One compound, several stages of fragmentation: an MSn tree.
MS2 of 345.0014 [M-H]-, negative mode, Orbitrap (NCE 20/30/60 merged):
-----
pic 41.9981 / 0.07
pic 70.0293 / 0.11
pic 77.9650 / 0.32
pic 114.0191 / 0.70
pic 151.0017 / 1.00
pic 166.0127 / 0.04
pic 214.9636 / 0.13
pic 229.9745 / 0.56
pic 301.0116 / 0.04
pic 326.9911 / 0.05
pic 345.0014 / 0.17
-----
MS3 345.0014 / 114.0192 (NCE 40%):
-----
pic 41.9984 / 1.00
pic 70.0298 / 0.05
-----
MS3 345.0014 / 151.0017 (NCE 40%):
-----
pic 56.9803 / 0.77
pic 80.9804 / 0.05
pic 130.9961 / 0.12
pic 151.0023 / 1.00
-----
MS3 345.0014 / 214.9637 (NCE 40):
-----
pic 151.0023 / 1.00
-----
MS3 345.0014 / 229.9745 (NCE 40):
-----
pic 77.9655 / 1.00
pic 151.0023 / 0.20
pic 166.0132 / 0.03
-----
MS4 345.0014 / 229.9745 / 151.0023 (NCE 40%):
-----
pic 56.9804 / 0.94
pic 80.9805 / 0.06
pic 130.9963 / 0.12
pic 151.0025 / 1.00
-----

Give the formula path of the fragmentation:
C12H10FN2O5S2-, minus C8H6FNO2S2 gives C4H4NO3-
C12H10FN2O5S2-, minus C4H6N2O5S gives C8H4FS-
C12H10FN2O5S2-, minus C4H6N2O3 gives C8H4FO2S2-
Formula: C12H11FN2O5S2
Smiles: NC(=O)CC(NS(=O)(=O)c1cc2cc(F)ccc2s1)C(=O)O
